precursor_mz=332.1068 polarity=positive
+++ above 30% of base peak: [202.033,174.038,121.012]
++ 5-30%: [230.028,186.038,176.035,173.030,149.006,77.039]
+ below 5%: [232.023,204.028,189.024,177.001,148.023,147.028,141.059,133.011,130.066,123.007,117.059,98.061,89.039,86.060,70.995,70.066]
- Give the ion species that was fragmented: [M+H]+
- Enter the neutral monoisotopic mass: 331.0991
- Formula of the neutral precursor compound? C16H17N3O3S
- Give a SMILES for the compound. NC(=O)c1cc(-c2csc(CCN3CCCC3=O)n2)ccc1O
- Compound: 2-hydroxy-5-{2-[2-(2-oxopyrrolidin-1-yl)ethyl]-1,3-thiazol-4-yl}benzamide
- MS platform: Bruker timsTOF Pro 2
- CE: 60 eV
- CCS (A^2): 175.8
